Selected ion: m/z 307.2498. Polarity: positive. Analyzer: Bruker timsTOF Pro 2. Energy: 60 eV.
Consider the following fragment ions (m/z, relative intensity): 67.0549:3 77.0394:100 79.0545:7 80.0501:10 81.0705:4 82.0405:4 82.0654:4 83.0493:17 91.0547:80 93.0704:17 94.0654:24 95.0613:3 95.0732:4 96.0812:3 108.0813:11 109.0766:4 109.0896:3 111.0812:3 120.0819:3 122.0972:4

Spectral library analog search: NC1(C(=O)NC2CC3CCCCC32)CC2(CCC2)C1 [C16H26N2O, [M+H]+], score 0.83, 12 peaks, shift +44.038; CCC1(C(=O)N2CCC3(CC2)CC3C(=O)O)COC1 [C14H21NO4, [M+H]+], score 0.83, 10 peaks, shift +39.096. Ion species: [M+H]+. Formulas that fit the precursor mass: C17H30N4O (+1.8 ppm), C15H35N2O2P (-3.6 ppm), C16H34O5 (+6.2 ppm); 7 CHNOPSFCl formulas within 10 ppm. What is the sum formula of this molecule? C17H30N4O. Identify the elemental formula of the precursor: C17H31N4O+. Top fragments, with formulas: 94.0654 C6H8N+; 91.0547 C7H7+; 77.0394 C6H5+. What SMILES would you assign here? C1CCC12C(OCC)CC2N(C)Cc1cn(C(C)(C)C)nn1.
